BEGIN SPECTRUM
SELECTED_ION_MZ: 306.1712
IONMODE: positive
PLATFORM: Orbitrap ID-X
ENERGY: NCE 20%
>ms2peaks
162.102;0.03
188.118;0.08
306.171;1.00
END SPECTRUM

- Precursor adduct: [M+H]+
- Neutral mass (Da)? 305.1640
- Precursor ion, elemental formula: C18H20N5+
- The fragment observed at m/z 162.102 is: C9H12N3+
- Formula: C18H19N5
- Structure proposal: c1ccc2ncn(C3CN(c4cc(C)nc(C5CC5)n4)C3)c2c1
